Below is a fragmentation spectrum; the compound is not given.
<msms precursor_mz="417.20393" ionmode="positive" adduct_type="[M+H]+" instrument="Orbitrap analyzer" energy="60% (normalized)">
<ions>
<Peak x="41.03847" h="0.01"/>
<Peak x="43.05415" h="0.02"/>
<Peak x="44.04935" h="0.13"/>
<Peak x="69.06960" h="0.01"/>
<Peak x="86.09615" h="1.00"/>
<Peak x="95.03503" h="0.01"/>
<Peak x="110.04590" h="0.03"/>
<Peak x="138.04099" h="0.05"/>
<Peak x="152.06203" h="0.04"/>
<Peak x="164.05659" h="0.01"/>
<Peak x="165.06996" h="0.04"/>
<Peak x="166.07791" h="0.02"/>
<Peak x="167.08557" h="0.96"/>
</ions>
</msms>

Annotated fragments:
167.08557 C13H11+; 165.06996 C13H9+; 152.06203 C12H8+; 138.04099 C4H4N5O+; 86.09615 C5H12N+
Which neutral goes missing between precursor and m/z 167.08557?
C10H14N6O2
Which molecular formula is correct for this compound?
C23H24N6O2
SMILES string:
CC(C)CC(NC(=O)Cc1ccc(-c2ccccc2)cc1)c1nc(-c2ncn[nH]2)no1
